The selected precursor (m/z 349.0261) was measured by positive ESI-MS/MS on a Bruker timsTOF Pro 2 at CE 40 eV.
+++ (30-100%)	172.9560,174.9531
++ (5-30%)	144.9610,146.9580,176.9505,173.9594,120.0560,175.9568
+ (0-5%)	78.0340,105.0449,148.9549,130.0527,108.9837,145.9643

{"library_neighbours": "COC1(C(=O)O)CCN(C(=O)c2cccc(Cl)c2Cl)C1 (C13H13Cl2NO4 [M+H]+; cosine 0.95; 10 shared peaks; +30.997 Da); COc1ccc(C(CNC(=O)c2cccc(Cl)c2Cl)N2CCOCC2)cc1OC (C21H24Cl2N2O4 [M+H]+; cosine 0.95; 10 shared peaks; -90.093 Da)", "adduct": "[M+H]+", "neutral_mass": "348.0181", "candidate_formulas": "C9H7F2N6O5P (+1.3 ppm), C15H10Cl2N4O2 (+2.1 ppm), C17H10ClFO5 (-3.6 ppm), C11H13F4O4PS (-5.8 ppm), C20H10Cl2N2 (-9.4 ppm); 144 CHNOPSFCl formulas within 10 ppm", "formula": "C15H10Cl2N4O2", "groups": "amide; benzene ring; pyridine; aryl chloride", "smiles": "O=C(NCc1nc(-c2ccccn2)no1)c1ccc(Cl)c(Cl)c1"}
